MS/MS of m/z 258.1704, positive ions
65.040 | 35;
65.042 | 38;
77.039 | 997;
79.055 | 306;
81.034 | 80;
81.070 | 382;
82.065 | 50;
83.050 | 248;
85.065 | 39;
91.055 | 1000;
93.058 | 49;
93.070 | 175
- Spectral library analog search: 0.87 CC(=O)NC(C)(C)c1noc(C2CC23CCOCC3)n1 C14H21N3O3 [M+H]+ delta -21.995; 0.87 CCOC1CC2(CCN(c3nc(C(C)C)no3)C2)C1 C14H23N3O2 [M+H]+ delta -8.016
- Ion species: [M+H]+
- Which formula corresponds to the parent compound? C13H23NO4
- Parent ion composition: C13H24NO4+
- What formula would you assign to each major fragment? 91.055 C7H7+, 81.070 C6H9+, 77.039 C6H5+
- What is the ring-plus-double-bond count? 3
- Proposed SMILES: CC(C)(C)C(=O)NCC(CC1CCOC1)C(=O)O
- Which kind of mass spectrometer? Bruker timsTOF Pro 2
- Which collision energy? 60 eV
